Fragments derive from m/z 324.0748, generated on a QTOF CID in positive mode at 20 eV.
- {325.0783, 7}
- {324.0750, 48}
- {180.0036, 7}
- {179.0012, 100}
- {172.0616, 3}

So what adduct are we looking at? [M+H]+. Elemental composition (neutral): C14H14ClN3O4. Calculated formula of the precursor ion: C14H15ClN3O4+. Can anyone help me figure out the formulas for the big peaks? 179.0012 C8H4ClN2O+. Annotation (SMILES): O=C(c1cnn2cccc(Cl)c12)N1CCC(O)(C(=O)O)CC1. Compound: 1-{4-chloropyrazolo[1,5-a]pyridine-3-carbonyl}-4-hydroxypiperidine-4-carboxylic acid.
